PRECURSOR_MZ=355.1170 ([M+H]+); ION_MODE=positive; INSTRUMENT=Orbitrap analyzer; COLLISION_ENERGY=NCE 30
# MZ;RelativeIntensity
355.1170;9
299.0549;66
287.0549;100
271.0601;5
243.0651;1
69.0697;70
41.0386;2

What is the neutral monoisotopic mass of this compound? 354.1103. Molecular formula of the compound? C20H18O6. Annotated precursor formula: C20H19O6+. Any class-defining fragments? 69.0697 = prenyl cation. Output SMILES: CC(C)=CCc1cc(-c2coc3cc(O)cc(O)c3c2=O)cc(O)c1O. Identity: Glycyrrhisoflavone.
